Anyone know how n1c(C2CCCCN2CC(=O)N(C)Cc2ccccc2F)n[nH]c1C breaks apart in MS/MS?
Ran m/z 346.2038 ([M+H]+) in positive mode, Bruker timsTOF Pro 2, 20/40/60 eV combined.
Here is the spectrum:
[96.081,17.7](C6H10N+) [109.045,3.7](C7H6F+) [136.088,16.5] [140.088,4.8](C8H11FN+) [148.088,3.4] [150.103,16.7] [162.104,2.7] [179.130,100.0] [263.156,12.2](C15H20FN2O+) [346.204,65.0](C18H25FN5O+)
